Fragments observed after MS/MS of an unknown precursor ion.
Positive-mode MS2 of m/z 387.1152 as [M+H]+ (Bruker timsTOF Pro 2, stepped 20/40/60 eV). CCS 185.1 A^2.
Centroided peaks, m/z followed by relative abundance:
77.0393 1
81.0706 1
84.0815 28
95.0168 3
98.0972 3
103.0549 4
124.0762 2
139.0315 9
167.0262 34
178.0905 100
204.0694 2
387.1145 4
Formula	C17H23ClN2O4S
Smiles	CS(=O)(=O)CC1CCCCN1C(=O)NCc1cc(Cl)cc2c1OCC2
